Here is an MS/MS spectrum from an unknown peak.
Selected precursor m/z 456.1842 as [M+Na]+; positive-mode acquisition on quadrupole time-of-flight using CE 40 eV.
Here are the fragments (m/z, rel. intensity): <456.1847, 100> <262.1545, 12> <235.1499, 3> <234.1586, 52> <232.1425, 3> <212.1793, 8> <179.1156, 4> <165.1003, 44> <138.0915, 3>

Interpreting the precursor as [M+Na]+ gives M = 456.1842 - 22.9892, i.e. 433.1950 Da.
Elemental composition C21H28FN5O2S (+0.5 ppm, RDBE 10), picked from 132 formulas within 10 ppm.
Proposed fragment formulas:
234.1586 C11H21N3NaO+, loss of C10H7FN2OS
232.1425 C11H19N3NaO+, loss of C10H9FN2OS
179.1156 C8H16N2NaO+, loss of C13H12FN3OS
165.1003 C7H14N2NaO+, loss of C14H14FN3OS
Candidate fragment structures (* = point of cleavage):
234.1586 *CN1CCN(CC(=O)NCC(C)C)CC1
Output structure CC(C)CNC(=O)CN1CCN(CC(=O)Nc2nc(-c3ccc(F)cc3)cs2)CC1, formula C21H28FN5O2S.
